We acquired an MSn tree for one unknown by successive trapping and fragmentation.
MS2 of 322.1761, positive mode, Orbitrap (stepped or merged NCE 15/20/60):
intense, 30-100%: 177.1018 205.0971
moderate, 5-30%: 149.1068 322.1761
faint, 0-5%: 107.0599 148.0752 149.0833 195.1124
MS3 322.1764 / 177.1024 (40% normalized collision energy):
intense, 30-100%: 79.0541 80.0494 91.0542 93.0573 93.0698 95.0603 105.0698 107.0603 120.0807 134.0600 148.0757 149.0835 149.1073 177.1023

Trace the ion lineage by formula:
C16H24N3O4+, minus C6H11NO3 gives C10H13N2O+
- Which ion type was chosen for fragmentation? [M+H]+
- Provide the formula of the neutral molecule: C16H23N3O4
- Candidate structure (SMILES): n1c2c(cc(=O)n1CC(=O)NC(C(=O)O)C(C)C)CCCCC2
